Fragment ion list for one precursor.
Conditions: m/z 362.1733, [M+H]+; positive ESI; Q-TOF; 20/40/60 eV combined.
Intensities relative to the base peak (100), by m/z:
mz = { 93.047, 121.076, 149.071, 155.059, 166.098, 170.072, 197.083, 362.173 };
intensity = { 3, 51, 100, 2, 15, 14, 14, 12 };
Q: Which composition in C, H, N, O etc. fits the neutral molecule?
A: C19H19N7O
Q: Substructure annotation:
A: amide, benzene ring, pyrazole, pyrimidine
Q: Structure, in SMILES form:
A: Cc1nccc(CCC(=O)Nc2n[nH]c3c2c(-c2ccccc2)nn3C)n1
Q: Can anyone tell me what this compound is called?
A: N-{6-methyl-4-phenyl-1H,6H-[1,2]diazolo[3,4-c]pyrazol-3-yl}-3-(2-methylpyrimidin-4-yl)propanamide
